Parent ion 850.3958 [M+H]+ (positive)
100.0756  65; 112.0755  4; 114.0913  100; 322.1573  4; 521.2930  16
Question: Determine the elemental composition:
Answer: C46H55N7O7S
Question: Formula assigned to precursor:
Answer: C46H56N7O7S+
Question: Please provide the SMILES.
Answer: C(Cn1c(C(=O)O)c(CCCOc2cccc3ccccc23)c2cccc(-c3c(C)nn(C)c3COc3ccc(N4CCN(S(=O)(=O)N(C)C)CC4)cc3)c21)N1CCOCC1
Question: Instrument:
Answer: Orbitrap ID-X
Question: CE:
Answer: NCE 20%
